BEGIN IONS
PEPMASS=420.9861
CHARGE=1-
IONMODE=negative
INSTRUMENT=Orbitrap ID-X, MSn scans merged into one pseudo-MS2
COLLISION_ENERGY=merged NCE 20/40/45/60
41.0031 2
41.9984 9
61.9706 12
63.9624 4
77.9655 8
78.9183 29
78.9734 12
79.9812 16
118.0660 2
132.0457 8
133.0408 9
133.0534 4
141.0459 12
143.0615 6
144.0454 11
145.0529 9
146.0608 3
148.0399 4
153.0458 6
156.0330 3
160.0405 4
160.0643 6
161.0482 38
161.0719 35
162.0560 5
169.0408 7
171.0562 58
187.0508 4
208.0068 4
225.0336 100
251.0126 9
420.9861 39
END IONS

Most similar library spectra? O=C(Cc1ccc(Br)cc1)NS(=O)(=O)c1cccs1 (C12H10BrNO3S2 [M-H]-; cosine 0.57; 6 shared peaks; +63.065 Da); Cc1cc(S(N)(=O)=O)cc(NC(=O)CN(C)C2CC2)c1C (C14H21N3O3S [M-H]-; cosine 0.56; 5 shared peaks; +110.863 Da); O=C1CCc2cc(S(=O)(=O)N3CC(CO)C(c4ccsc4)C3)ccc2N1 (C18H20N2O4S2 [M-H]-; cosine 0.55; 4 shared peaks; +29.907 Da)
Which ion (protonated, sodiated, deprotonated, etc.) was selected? [M-H]-
Give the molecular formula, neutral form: C17H15BrN2O4S
Major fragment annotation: 251.0126 C10H7N2O4S-; 225.0336 C9H9N2O3S-; 145.0529 C9H7NO-; 144.0454 C9H6NO-; 79.9812 H2NO2S-; 78.9734 HNO2S-; 78.9183 Br-; 61.9706 NOS-
What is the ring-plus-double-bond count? 11
Structure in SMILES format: O=C1CCc2cc(S(=O)(=O)NC(=O)Cc3ccc(Br)cc3)ccc2N1
